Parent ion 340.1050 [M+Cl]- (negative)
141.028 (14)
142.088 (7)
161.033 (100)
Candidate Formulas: C13H18F3N3O2 (+1.6 ppm), C9H20N7O3P (-3.0 ppm), C15H25ClFNS (-8.0 ppm), C13H24ClN3OS (+9.0 ppm), C19H16FN3 (+9.1 ppm); 25 CHNOPSFCl formulas within 10 ppm
Formula: C13H18F3N3O2
Smiles: CC(C)(C)C(CO)NC(=O)Nc1ccc(C(F)(F)F)nc1
Instrument: Bruker timsTOF Pro 2
Collision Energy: 40 eV
Ccs: 175.3
